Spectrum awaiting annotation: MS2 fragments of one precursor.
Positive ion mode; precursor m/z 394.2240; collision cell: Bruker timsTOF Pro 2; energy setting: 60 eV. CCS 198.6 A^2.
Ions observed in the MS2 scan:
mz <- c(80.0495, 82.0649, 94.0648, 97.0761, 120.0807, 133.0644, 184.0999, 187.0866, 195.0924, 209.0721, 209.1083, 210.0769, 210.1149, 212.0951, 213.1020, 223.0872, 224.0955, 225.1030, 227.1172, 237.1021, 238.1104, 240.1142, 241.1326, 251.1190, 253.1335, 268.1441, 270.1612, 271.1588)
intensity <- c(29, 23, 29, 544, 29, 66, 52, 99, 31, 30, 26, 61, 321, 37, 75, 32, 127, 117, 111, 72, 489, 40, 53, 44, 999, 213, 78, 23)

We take [M+H]+, so the intact neutral weighs 394.2240 - 1.0073 = 393.2167 Da.
Filtering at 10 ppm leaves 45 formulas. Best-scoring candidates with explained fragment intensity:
C13H29FN9O2P +0.3 ppm, 78%
C22H27N5O2 +0.6 ppm, 100%
C14H31N7O4S +2.3 ppm, 77%
C15H32FN7S2 +5.7 ppm, 74%
C20H26F3N5 +6.8 ppm, 77%
The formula C22H27N5O2 best accounts for the observed fragments, at +0.6 ppm and RDBE 12.
Product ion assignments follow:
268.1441 C16H18N3O+, loss of C6H10N2O
253.1335 C16H17N2O+, loss of C6H11N3O
238.1104 C13H12N5+, loss of C9H16O2
227.1172 C14H15N2O+, loss of C8H13N3O
225.1030 C14H13N2O+, loss of C8H15N3O
210.1149 C14H14N2+, loss of C8H14N3O2
97.0761 C5H9N2+, loss of C17H19N3O2
Structural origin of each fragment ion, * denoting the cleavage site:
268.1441 *N1CCC(c2nccc(-c3ccc(OC)cc3)n2)CC1
253.1335 *CCC(CC*)c1nccc(-c2ccc(OC)cc2)n1
97.0761 *C(N)CCCC#N
The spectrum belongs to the C22H27N5O2 compound COc1ccc(-c2ccnc(C3CCN(C(=O)C(N)CCCC#N)CC3)n2)cc1.
Some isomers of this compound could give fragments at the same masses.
